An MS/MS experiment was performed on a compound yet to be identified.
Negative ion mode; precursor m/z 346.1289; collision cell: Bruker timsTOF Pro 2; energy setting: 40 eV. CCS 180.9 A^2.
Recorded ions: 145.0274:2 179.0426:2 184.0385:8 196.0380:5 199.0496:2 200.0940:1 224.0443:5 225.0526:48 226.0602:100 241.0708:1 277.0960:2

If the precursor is [M-H]-, then M = 346.1289 + 1.0073 = 347.1362 Da.
Accurate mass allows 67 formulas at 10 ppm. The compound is C17H16F3N5 (+1.1 ppm, 11 rings plus double bonds).
The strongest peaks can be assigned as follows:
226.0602 C10H7F3N3-, loss of C7H8N2
224.0443 C10H5F3N3-, loss of C7H10N2
184.0385 C9H5F3N-, loss of C8H10N4
Give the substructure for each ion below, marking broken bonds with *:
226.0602 *C(c1cccc(C(F)(F)F)c1)c1nnc[nH]1
224.0443 *C(c1cccc(C(F)(F)F)c1)c1nnc[nH]1
184.0385 *CNC(*)c1cccc(C(F)(F)F)c1
Best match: Cc1ncccc1CNC(c1cccc(C(F)(F)F)c1)c1nnc[nH]1 [C17H16F3N5]
